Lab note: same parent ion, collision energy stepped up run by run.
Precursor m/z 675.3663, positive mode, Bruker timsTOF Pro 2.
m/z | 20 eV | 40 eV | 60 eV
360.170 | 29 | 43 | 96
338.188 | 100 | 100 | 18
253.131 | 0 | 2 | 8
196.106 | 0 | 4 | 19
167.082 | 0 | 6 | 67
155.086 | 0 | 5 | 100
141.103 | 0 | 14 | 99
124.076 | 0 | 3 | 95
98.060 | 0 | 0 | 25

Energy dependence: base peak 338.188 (C20H24N3O2+) at low CE -> 155.086 (C12H11+) at high CE.
Question: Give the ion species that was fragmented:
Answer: [2M+H]+
Question: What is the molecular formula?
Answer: C20H23N3O2
Question: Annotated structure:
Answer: O=C(NCCc1cccc2ccccc12)N1CC(N2CCCC2=O)C1
